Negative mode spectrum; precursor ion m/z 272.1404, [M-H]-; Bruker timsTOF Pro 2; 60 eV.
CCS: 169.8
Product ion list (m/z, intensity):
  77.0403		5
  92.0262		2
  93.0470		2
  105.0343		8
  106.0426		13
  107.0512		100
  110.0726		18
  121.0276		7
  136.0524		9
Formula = C15H19N3O2
Smiles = CCc1c[nH]nc1NC(=O)C(C)Oc1ccc(C)cc1
